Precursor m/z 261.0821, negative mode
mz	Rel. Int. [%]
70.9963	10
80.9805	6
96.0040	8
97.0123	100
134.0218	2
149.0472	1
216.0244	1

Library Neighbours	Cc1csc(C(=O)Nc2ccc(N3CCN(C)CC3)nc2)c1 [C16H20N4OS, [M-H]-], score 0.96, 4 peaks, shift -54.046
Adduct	[M-H]-
Candidate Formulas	C6H13F3N4O4 (+1.9 ppm), C12H14N4OS (+2.1 ppm), C14H15ClN2O (+8.0 ppm); 23 CHNOPSFCl formulas within 10 ppm
Formula	C12H14N4OS
Fragments	97.0123 C5H5S-; 96.0040 C5H4S-; 80.9805 C4HS-
Smiles	Cc1cscc1C(=O)Nc1cncnc1N(C)C
Instrument	Bruker timsTOF Pro 2
Collision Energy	60 eV
Ccs	160.1
